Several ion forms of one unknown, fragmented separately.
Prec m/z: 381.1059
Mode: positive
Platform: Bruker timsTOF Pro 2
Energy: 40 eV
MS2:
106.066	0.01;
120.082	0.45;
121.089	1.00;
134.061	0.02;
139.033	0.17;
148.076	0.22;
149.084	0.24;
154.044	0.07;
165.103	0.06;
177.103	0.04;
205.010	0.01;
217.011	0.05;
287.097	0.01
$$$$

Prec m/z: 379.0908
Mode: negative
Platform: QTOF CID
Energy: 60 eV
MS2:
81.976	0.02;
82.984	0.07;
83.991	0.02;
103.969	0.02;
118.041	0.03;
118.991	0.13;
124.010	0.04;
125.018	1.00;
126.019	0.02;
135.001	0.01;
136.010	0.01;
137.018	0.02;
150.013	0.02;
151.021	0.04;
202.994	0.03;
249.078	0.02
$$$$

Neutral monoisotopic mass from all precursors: 380.0986 from 381.1059 as [M+H]+; 380.0981 from 379.0908 as [M-H]-.
Q: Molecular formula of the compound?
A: C16H20N4O3S2
Q: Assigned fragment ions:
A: from the [M-H]- precursor, 202.994 C6H7N2O2S2-, 125.018 C5H5N2S-, 124.010 C5H4N2S-, 82.984 C3HNS-
Q: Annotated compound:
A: N-{5-[3-(dimethylamino)benzoyl]-4H,5H,6H,7H-[1,3]thiazolo[5,4-c]pyridin-2-yl}methanesulfonamide
Q: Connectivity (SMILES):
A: CN(C)c1cccc(C(=O)N2CCc3nc(NS(C)(=O)=O)sc3C2)c1
